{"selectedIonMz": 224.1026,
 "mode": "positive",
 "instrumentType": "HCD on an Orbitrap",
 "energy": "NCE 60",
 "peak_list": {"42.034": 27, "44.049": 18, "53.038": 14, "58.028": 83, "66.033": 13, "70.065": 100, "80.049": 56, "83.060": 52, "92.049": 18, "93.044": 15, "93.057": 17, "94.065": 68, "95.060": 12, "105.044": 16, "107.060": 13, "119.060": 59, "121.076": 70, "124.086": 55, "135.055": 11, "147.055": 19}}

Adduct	[M+H]+
Formula	C10H13N3O3
Precursor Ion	C10H14N3O3+
Smiles	CN1C(=O)CC(C(=O)O)C1c1cnn(C)c1
